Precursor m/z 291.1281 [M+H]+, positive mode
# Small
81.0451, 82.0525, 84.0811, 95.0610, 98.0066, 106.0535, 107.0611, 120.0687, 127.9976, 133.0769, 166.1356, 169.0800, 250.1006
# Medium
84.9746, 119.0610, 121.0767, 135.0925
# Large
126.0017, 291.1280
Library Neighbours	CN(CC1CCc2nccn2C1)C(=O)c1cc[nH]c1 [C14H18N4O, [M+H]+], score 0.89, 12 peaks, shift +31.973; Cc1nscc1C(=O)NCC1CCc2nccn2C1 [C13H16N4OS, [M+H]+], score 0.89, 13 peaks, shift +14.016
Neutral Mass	290.1201
Formula	C14H18N4OS
Precursor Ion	C14H19N4OS+
Smiles	Cc1nscc1C(=O)N(C)CC1CCc2nccn2C1
Instrument	Bruker timsTOF Pro 2
Collision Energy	stepped 20/40/60 eV
Ccs	168.4
